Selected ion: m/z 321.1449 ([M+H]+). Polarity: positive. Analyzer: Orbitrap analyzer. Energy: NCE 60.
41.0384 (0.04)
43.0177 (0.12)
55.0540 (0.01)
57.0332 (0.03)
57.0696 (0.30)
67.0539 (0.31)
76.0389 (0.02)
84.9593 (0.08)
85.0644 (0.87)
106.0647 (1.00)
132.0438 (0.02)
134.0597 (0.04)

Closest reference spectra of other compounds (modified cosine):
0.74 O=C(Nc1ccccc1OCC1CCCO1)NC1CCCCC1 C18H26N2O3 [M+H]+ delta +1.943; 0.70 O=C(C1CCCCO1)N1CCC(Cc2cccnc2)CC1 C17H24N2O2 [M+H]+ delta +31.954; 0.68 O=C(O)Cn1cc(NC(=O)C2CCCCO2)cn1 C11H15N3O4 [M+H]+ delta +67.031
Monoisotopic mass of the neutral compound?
320.1372
Which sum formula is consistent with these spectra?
C16H20N2O5
Deduced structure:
O=C(O)CNC(=O)Cc1ccc(NC(=O)C2CCCCO2)cc1
